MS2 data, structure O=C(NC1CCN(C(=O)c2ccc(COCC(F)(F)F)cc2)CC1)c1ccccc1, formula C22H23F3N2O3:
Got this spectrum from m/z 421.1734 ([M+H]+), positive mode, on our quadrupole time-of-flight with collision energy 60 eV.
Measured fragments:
77.0386 (23) "C6H5+"
89.0387 (100) "C7H5+"
91.0545 (6) "C7H7+"
105.0338 (30) "C7H5O+"
118.0417 (8) "C8H6O+"
189.0528 (25) "C9H8F3O+"
217.0475 (62) "C10H8F3O2+"
